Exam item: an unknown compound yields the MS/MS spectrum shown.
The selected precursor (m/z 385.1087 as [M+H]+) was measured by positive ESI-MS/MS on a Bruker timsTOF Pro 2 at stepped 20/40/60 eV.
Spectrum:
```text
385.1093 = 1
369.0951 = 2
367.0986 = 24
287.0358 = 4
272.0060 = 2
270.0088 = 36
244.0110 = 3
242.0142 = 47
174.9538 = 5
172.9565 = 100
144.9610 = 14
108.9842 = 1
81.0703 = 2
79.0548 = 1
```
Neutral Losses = H2O (water) to 367.0986
Formula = C18H22Cl2N2O3
Smiles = O=C(NCCC1(O)CCC1)C1CCCN1C(=O)c1cc(Cl)cc(Cl)c1
